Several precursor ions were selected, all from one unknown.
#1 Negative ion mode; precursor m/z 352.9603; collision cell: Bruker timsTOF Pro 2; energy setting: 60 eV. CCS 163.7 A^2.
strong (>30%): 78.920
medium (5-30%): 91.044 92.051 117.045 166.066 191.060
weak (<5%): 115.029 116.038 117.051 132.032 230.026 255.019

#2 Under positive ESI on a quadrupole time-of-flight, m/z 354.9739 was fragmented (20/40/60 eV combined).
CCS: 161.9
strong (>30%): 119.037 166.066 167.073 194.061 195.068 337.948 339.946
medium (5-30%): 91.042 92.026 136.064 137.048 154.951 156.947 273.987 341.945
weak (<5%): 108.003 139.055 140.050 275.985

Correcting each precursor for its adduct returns 353.9676 from 352.9603 as [M-H]-; 353.9666 from 354.9739 as [M+H]+.
{"formula": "C13H11BrN2O3S", "fragments": "from the [M+H]+ precursor, 337.948 C13H9BrNO3S+; 136.064 C7H8N2O+; 119.037 C7H5NO+; 91.042 C6H5N+", "smiles": "c1cccc(C(N)=O)c1NS(=O)(=O)c1ccccc1Br", "name": "2-(2-bromobenzenesulfonamido)benzamide"}
